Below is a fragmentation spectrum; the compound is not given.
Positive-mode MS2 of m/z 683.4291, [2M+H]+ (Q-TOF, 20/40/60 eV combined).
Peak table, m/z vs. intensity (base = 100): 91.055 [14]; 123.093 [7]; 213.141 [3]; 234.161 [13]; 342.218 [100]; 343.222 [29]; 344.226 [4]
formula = C20H27N3O2
smiles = Cc1n[nH]c(C)c1C(C)C(=O)NC1CCCC1OCc1ccccc1
